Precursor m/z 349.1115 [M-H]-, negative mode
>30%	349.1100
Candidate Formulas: C18H22O5S (-0.1 ppm), C15H23FO6S (-3.3 ppm), C11H14N10O4 (-3.3 ppm), C11H19FN6O4S (+4.4 ppm); 50 CHNOPSFCl formulas within 5 ppm
Formula: C18H22O5S
Class: Steroids and steroid derivatives / Sulfated steroids
Np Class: Terpenoids > Steroids > Estrane steroids
Smiles: CC12CCC3c4ccc(OS(=O)(=O)O)cc4CCC3C1CCC2=O
Name: Estrone sulfate
Main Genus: Homo
Instrument: Orbitrap ID-X
Collision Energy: NCE 20
